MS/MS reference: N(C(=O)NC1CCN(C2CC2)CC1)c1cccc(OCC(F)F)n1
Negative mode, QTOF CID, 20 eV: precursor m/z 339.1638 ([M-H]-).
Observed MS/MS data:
133.0409 (293, C7H5N2O-), 153.0472 (66, C7H6FN2O-), 173.0529 (999, C7H7F2N2O-), 339.1636 (160, C16H21F2N4O2-)
CCS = 189.7
